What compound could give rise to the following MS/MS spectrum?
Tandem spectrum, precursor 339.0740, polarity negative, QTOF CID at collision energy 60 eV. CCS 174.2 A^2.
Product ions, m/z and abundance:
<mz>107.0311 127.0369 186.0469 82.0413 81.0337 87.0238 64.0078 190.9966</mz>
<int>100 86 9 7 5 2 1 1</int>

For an [M-H]- ion, the uncharged species has mass 339.0740 + 1.0073 = 340.0813 Da.
Formula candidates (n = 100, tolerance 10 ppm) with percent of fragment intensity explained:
C12H8F4N8 +1.4 ppm, 100%
C13H13FN4O6 -1.9 ppm, 100%
C14H14F2N4O2S +2.1 ppm, 100%
Coverage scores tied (C14H14F2N4O2S, C12H8F4N8); formula set to C14H14F2N4O2S (+2.1 ppm, RDBE 9).
Proposed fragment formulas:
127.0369 C7H5F2-, loss of C7H8N4O2S
82.0413 C3H4N3-, loss of C11H9F2NO2S
Suggested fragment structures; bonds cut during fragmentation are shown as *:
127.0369 *c1cc(F)c(C)cc1F
82.0413 *Nc1ccn(*)n1
Record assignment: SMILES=C(#N)CCCn1ccc(NS(=O)(=O)c2cc(F)c(C)cc2F)n1; formula=C14H14F2N4O2S
